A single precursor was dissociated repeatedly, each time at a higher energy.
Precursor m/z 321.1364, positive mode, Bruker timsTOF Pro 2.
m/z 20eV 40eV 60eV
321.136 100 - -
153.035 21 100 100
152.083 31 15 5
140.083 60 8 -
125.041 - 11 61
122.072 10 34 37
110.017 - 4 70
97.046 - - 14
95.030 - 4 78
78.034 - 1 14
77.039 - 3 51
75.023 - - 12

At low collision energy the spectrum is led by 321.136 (C15H18FN4O3+); at high energy, 153.035 (C8H6FO2+) takes over.
Question: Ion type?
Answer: [M+H]+
Question: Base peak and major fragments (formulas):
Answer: 153.035 C8H6FO2+, 125.041 C7H6FO+, 122.072 C6H8N3+, 97.046 C6H6F+, 95.030 C6H4F+, 78.034 C5H4N+, 77.039 C6H5+, 75.023 C6H3+
Question: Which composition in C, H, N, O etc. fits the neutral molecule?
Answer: C15H17FN4O3
Question: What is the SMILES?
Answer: C1(CNC(=O)c2cccc(OC)c2F)CCOC1c1ncn[nH]1
Question: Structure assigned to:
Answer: 2-fluoro-3-methoxy-N-{[(2S,3S)-2-(1H-1,2,4-triazol-5-yl)oxolan-3-yl]methyl}benzamide
